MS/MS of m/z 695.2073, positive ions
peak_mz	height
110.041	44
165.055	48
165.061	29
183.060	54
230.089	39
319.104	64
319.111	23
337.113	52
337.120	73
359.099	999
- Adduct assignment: [2M+Na]+
- Determine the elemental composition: C17H15F3N2O2
- Fragment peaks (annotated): 110.041 C3H6F2NO+
- Assigned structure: O=C(NCc1ncccc1F)C1Cc2ccccc2OC1C(F)F
- Instrument: Bruker timsTOF Pro 2
- Collision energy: 60 eV
- Collision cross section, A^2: 245.8
